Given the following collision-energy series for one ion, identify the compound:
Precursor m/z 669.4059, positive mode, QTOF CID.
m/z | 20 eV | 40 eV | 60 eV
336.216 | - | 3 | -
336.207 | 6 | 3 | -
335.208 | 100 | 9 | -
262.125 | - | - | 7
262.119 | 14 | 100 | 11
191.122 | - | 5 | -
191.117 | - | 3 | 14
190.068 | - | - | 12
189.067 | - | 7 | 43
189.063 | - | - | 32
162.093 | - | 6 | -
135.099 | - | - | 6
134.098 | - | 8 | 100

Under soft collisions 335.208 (C17H27N4O3+) leads; under hard collisions 134.098 (C9H12N+) leads.
What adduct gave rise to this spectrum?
[2M+H]+
For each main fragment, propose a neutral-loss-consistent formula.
335.208 C17H27N4O3+; 262.119 C13H16N3O3+; 189.067 C10H9N2O2+; 134.098 C9H12N+
Which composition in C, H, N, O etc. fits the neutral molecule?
C17H26N4O3
Candidate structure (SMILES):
CC(C)CNC(=O)NC(=O)CNC(C(=O)N(C)C)c1ccccc1
